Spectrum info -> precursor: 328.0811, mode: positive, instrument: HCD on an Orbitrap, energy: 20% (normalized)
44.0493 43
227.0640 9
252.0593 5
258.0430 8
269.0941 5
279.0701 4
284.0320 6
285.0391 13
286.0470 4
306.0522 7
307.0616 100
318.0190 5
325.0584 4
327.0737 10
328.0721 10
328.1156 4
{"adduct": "[M]+", "neutral_mass": "328.0816", "candidate_formulas": "C16H16N4S2 (0.0 ppm), C8H17F5N4S2 (+0.5 ppm), C13H17N2O6P (-2.4 ppm), C11H20O9S (-3.5 ppm); 39 CHNOPSFCl formulas within 5 ppm", "formula": "C16H16N4S2"}
